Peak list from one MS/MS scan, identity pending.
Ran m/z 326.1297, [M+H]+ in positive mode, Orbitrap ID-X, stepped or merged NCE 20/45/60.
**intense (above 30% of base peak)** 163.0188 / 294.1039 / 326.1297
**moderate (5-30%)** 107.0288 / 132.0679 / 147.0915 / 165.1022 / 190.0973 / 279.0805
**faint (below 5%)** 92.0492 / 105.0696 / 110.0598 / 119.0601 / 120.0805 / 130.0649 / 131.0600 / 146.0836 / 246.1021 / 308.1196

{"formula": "C18H16FN3O2", "smiles": "CCc1cc(C2CC2)nc(NC(=O)c2cc3cc(F)ccc3o2)n1"}
